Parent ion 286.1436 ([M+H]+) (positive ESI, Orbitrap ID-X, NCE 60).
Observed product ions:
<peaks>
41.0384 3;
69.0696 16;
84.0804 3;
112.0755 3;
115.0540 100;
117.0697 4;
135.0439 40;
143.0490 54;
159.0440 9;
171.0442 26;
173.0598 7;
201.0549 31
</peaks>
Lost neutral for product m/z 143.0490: C7H13NO2
Which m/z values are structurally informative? 84.0804 = tetrahydropyridinium (piperidine type)
Write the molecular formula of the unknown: C17H19NO3
Name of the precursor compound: piperine
Which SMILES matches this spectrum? C(=CC=Cc1ccc2c(c1)OCO2)C(=O)N1CCCCC1
Which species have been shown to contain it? Piper nigrum, Piper longum, Piper retrofractum and 14 more
